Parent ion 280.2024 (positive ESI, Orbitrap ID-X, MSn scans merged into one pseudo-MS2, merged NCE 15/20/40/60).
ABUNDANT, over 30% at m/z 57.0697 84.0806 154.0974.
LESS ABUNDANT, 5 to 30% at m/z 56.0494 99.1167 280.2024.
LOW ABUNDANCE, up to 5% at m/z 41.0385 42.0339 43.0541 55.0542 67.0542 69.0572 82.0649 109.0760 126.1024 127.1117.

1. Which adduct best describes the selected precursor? [M+H]+
2. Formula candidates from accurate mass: C8H25N9S (-0.9 ppm), C15H25N3O2 (+1.6 ppm), C13H30NO3P (-4.3 ppm), C10H26ClN7 (+4.7 ppm), C14H30ClNO2 (-5.0 ppm); 6 CHNOPSFCl formulas within 5 ppm
3. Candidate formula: C15H25N3O2
4. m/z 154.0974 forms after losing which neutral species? C8H14O
5. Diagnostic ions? 84.0806 = tetrahydropyridinium (piperidine type), 57.0697 = butyl cation
6. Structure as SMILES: CCCC(C(=O)N1CCCCC1c1ncon1)C(C)C
